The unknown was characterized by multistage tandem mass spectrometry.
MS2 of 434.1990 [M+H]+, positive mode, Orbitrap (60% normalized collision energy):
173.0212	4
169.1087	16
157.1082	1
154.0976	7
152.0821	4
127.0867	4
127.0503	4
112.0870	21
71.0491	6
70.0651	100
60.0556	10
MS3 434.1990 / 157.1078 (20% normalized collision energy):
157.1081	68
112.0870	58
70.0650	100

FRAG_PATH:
C15H28N7O8+, minus C9H15N3O7 gives C6H13N4O+
1. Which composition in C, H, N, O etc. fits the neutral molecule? C15H27N7O8
2. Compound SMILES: NC(N)=NCCCC(N)C(=O)NCC(=O)NC(CC(=O)O)C(=O)NC(CO)C(=O)O
3. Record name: Arg-gly-asp-ser
